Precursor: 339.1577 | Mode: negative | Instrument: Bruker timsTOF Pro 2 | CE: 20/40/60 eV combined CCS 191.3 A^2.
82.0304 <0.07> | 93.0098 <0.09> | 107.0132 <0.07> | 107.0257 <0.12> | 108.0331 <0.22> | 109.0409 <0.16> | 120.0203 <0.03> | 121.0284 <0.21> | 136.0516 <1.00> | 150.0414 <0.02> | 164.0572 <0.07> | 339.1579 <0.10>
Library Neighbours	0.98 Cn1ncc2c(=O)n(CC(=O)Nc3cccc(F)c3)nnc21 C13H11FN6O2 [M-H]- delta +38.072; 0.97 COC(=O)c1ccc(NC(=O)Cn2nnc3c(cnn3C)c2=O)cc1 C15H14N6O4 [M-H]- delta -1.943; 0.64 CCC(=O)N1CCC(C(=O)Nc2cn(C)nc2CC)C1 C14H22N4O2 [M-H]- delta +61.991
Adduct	[M-H]-
Formula	C17H20N6O2
Fragments	164.0572 C6H6N5O-; 108.0331 C3H2N5-
Rdbe	11
Name	N-[4-(butan-2-yl)phenyl]-2-{7-methyl-4-oxo-3H,4H,7H-pyrazolo[3,4-d][1,2,3]triazin-3-yl}acetamide
Smiles	CCC(C)c1ccc(NC(=O)Cn2nnc3c(cnn3C)c2=O)cc1
